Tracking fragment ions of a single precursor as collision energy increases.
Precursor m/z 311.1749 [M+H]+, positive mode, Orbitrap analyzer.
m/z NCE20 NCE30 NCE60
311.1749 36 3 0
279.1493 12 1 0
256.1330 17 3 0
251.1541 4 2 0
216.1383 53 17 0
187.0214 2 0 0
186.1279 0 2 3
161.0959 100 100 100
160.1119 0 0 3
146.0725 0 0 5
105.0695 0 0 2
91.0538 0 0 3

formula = C19H22N2O2
smiles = C1C(Oc2ccncc2)CN1C(=O)c1ccc(C(C)(C)C)cc1
